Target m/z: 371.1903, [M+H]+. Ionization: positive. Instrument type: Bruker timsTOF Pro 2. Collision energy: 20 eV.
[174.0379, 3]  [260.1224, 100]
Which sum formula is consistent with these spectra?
C20H26N4OS
State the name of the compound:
N-cyclopentyl-4-[(2-phenyl-1,3-thiazol-4-yl)methyl]piperazine-1-carboxamide
Inferred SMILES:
O=C(NC1CCCC1)N1CCN(Cc2csc(-c3ccccc3)n2)CC1
